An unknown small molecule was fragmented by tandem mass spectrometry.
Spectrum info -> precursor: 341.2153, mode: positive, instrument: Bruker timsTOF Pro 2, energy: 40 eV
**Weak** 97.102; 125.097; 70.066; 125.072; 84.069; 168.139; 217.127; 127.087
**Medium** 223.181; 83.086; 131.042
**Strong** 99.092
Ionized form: [M+H]+. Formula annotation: C17H26F2N4O. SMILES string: CC(C)(CC(=O)N1CCN(Cc2nccn2C(F)F)CC1)C1CC1.
